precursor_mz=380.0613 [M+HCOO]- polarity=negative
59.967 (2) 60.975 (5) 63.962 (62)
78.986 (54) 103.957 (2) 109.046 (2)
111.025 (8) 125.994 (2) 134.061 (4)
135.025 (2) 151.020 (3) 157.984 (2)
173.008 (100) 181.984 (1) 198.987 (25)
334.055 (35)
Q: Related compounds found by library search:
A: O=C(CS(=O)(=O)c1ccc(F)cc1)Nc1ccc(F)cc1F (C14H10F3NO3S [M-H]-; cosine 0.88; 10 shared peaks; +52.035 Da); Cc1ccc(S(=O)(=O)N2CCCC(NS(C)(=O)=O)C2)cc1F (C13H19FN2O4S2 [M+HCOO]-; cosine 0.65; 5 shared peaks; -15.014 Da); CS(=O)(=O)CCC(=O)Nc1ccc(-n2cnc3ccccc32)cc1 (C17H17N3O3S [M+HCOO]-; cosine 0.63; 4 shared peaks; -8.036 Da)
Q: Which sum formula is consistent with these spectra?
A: C16H14FNO4S
Q: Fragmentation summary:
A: 334.055 C16H13FNO4S-; 198.987 C8H4FO3S-; 173.008 C7H6FO2S-; 134.061 C8H8NO-; 78.986 CH3O2S-; 63.962 O2S-; 60.975 CHOS-
Q: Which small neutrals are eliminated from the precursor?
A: CH2O2 (formic acid from the adduct) to 334.055
Q: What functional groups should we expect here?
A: amide; sulfone; ketone; benzene ring; aryl fluoride
Q: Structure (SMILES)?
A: CC(=O)c1cccc(NC(=O)CS(=O)(=O)c2ccc(F)cc2)c1
Q: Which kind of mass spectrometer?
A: Orbitrap ID-X, MSn scans merged into one pseudo-MS2
Q: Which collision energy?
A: stepped or merged NCE 15/20/40/60
